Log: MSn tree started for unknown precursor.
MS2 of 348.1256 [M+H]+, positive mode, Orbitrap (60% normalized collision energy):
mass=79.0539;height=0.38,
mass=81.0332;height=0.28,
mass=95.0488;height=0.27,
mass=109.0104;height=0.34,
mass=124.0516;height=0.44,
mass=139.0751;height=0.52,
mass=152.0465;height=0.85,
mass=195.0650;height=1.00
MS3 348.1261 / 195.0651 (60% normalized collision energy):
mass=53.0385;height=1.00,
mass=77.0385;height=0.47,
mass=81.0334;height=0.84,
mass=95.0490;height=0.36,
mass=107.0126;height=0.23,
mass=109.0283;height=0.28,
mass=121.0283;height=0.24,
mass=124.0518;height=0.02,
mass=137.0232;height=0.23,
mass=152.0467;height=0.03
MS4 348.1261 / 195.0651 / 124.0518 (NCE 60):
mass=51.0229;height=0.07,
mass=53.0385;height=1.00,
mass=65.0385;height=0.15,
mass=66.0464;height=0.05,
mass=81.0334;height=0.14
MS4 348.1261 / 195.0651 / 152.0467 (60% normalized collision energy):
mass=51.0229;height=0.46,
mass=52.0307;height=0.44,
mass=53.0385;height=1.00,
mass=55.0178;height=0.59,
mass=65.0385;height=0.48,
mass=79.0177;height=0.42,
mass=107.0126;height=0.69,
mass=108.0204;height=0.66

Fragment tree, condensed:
C18H22NO4S+, minus C8H11NS gives C10H11O4+, minus C3H3O2 gives C7H8O2+
C18H22NO4S+, minus C8H11NS gives C10H11O4+, minus C2H3O gives C8H8O3+
1. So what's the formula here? C18H21NO4S
2. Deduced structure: COc1cc(C(=O)NCC2(c3cccs3)CC2)cc(OC)c1OC
